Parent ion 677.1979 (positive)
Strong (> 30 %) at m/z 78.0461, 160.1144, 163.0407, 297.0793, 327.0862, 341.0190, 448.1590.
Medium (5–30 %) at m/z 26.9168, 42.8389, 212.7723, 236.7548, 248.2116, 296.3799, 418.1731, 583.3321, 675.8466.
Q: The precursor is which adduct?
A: [2M+Na]+
Q: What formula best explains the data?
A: C17H17N3O2S
Q: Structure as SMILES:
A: CCc1ccc(-c2noc(-c3cnc(C4CCCO4)s3)n2)cc1
Q: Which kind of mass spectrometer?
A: Bruker timsTOF Pro 2
Q: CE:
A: 60 eV
Q: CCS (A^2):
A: 255.8
